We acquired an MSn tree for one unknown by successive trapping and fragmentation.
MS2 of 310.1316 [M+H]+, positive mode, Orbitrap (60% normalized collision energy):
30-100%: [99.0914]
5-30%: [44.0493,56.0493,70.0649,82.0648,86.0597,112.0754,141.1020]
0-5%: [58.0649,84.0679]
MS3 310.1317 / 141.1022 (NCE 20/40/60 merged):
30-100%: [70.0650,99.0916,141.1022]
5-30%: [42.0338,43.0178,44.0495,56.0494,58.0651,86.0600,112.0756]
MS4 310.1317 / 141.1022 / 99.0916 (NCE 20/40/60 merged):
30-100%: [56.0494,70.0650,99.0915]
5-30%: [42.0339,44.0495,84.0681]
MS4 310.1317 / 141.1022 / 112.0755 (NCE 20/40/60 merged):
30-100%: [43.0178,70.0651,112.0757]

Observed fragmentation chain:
C15H21ClN3O2+, minus C8H8ClNO gives C7H13N2O+, minus C2H2O gives C5H11N2+
C15H21ClN3O2+, minus C8H8ClNO gives C7H13N2O+, minus CH3N gives C6H10NO+
{"formula": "C15H20ClN3O2", "smiles": "CC(=O)N1CCN(CC(=O)Nc2cc(Cl)ccc2C)CC1", "name": "2-(4-acetylpiperazin-1-yl)-N-(5-chloro-2-methylphenyl)acetamide"}
